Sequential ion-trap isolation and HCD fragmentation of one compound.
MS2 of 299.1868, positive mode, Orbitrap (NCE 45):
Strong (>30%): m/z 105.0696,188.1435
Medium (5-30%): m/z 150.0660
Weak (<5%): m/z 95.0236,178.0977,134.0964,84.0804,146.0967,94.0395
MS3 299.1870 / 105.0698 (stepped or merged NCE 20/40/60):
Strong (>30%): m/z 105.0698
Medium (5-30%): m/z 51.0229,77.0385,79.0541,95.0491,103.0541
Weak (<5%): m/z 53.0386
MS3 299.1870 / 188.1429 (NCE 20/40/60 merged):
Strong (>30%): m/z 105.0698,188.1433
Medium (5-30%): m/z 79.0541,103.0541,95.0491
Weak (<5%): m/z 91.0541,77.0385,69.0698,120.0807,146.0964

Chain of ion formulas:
C17H23N4O+, minus C9H14N4O gives C8H9+
C17H23N4O+, minus C4H5N3O gives C13H18N+
Q: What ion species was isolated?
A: [M+H]+
Q: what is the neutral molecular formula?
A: C17H22N4O
Q: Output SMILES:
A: O=C(NC1CCN(CCc2ccccc2)CC1)c1ccn[nH]1
